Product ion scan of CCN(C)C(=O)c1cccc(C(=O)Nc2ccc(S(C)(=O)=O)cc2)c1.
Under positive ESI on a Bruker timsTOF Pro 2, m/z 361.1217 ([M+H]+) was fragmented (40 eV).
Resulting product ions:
(320.059 134);
(302.049 1000);
(281.130 33);
(259.030 287);
(257.051 50);
(248.039 387);
(229.056 38);
(224.070 41);
(223.065 33);
(211.064 173);
(195.068 97);
(190.087 379);
(183.069 125);
(162.093 34);
(133.029 194);
(104.027 62)
